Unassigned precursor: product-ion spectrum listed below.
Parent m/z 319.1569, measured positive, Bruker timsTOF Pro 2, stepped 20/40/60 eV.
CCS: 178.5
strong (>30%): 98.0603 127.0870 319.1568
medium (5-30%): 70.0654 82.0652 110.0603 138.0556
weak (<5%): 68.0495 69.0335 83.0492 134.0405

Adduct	[M+H]+
Formula	C16H19FN4O2
Groups	amide; tertiary amine; nitrile; benzene ring; pyrrolidine; aryl fluoride
Smiles	C1CC(C(N)=O)CN1CC(=O)N(C)Cc1cc(C#N)ccc1F
Name	1-({[(5-cyano-2-fluorophenyl)methyl](methyl)carbamoyl}methyl)pyrrolidine-3-carboxamide
